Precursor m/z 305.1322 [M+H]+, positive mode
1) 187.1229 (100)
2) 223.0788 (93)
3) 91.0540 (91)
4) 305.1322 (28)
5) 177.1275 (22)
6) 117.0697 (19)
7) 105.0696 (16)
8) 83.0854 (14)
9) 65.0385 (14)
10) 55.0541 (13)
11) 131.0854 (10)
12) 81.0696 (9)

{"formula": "C16H20N2O2S", "smiles": "Cc1ccn(S(=O)(=O)c2ccc(C3CCCCC3)cc2)n1", "instrument": "Orbitrap ID-X, MSn scans merged into one pseudo-MS2", "collision_energy": "stepped or merged NCE 20/30/40/60"}
